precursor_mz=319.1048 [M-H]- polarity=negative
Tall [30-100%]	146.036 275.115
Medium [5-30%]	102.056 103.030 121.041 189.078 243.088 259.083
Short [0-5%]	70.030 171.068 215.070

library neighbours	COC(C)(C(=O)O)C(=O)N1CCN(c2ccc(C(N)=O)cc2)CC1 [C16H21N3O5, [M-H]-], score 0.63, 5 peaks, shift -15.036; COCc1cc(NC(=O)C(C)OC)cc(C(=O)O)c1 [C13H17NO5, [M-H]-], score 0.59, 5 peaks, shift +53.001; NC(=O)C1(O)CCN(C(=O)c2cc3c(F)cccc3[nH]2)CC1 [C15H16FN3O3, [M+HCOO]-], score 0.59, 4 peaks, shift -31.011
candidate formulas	C14H16N4O5 (0.0 ppm), C9H19F3N4O3S (-2.9 ppm), C11H23ClF2N2O2S (-5.0 ppm), C18H16N4S (+7.8 ppm), C10H22ClFN2O6 (-9.3 ppm); 60 CHNOPSFCl formulas within 10 ppm
formula	C14H16N4O5
fragments	275.115 C13H15N4O3-, 259.083 C12H11N4O3-, 189.078 C9H9N4O-, 146.036 C7H4N3O-, 102.056 C4H8NO2-
name	2-methoxy-2-methyl-2-({2-[5-(pyridin-2-yl)-1,2,4-oxadiazol-3-yl]ethyl}carbamoyl)acetic acid
smiles	COC(C)(C(=O)O)C(=O)NCCc1noc(-c2ccccn2)n1
instrument	Bruker timsTOF Pro 2
collision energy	20/40/60 eV combined
ccs	240.2
